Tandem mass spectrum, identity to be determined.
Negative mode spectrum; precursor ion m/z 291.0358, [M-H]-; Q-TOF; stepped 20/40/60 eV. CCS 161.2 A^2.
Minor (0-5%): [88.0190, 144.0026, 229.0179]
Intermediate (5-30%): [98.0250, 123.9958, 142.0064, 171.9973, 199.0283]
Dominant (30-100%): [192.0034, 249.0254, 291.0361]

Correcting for [M-H]-, the parent compound comes out at 291.0358 + 1.0073 = 292.0431 Da.
Of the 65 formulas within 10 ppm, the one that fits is C11H11ClF2N2O3 (+1.5 ppm, RDBE 6).
Annotated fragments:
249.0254 C9H8ClF2N2O2-, loss of ketene (C2H2O)
199.0283 C8H8ClN2O2-, loss of C3H2F2O
192.0034 C7H5ClF2NO-, loss of C4H5NO2
171.9973 C7H4ClFNO-, loss of C4H6FNO2
142.0064 C6H5ClNO-, loss of C5H5F2NO2
123.9958 C6H3ClN-, loss of C5H7F2NO3
98.0250 C4H4NO2-, loss of C7H6ClF2NO
Here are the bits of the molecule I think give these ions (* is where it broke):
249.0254 *NCC(=O)Nc1ccc(Cl)c(OC(F)F)c1
199.0283 *NCC(=O)Nc1ccc(Cl)c(O*)c1
192.0034 *Nc1ccc(Cl)c(OC(F)F)c1
142.0064 *Nc1ccc(Cl)c(O*)c1
What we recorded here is N-[4-chloro-3-(difluoromethoxy)phenyl]-2-acetamidoacetamide, with formula C11H11ClF2N2O3 and SMILES CC(=O)NCC(=O)Nc1ccc(Cl)c(OC(F)F)c1.
